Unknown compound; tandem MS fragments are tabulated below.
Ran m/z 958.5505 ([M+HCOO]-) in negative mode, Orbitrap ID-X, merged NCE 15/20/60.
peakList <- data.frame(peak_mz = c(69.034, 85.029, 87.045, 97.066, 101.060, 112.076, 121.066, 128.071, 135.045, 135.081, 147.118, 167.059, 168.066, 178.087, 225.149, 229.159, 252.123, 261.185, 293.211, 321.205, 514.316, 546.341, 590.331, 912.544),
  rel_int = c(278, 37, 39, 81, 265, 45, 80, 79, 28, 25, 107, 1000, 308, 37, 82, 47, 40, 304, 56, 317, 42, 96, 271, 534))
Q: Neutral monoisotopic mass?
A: 913.5551
Q: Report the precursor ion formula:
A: C52H80NO15-
Q: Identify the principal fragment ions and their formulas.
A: 912.544 C51H78NO13-, 101.060 C5H9O2-, 97.066 C6H9O-, 87.045 C4H7O2-, 85.029 C4H5O2-, 69.034 C4H5O-
Q: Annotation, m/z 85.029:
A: C4H5O2-
Q: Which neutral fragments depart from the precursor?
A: CH2O2 (formic acid from the adduct) to 912.544
Q: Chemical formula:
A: C51H79NO13
Q: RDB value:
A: 13
Q: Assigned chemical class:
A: Phenylpropanoids and polyketides > Macrolide lactams
Q: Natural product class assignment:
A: Polyketides > Macrolides > Ascomycins and Rapamycins
Q: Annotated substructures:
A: lactone; lactam; ketone; alcohol; methoxy; piperidine
Q: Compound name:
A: Rapamycin
Q: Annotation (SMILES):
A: COC1CC2CCC(C)C(O)(O2)C(=O)C(=O)N2CCCCC2C(=O)OC(C(C)CC2CCC(O)C(OC)C2)CC(=O)C(C)C=C(C)C(O)C(OC)C(=O)C(C)CC(C)C=CC=CC=C1C
Q: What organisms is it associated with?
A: Streptomyces hygroscopicus, Streptomyces rapamycinicus, Streptomyces iranensis
